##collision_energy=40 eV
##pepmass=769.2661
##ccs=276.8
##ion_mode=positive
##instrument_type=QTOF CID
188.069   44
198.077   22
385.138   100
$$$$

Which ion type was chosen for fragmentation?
[2M+H]+
Which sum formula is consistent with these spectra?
C18H19F3N2O4
What's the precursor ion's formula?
C36H39F6N4O8+
